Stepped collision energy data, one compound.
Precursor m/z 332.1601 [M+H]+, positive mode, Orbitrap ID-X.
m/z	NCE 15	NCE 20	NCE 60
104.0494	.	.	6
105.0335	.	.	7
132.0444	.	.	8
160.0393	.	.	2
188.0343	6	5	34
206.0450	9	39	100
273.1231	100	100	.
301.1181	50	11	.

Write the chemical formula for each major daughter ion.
301.1181 C16H17N2O4+, 273.1231 C15H17N2O3+, 188.0343 C10H6NO3+
Neutral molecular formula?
C17H21N3O4
SMILES:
CNC(=O)C(CC(C)C)NC(=O)c1ccc(-c2ccco2)[nH]c1=O
